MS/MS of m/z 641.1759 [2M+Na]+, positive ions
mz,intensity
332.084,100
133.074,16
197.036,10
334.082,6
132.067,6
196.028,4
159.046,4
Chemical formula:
C14H16FN3O2S
Which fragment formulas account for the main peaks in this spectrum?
332.084 C14H16FN3NaO2S+, 133.074 C6H10N2Na+
Q: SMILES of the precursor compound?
CC(C)n1cnc(S(=O)(=O)N2CCc3cccc(F)c32)c1
Proposed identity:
7-fluoro-1-{[1-(propan-2-yl)-1H-imidazol-4-yl]sulfonyl}-2,3-dihydro-1H-indole
Which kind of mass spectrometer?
Bruker timsTOF Pro 2
Which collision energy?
40 eV
Collision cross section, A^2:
244.0
